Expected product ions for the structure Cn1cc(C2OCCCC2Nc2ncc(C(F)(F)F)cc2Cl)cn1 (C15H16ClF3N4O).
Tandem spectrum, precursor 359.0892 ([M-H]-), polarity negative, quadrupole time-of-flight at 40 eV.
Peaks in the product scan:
**<5%** 81.047	223.035
**>30%** 159.018	194.994	359.089
Ion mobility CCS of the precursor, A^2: 178.5
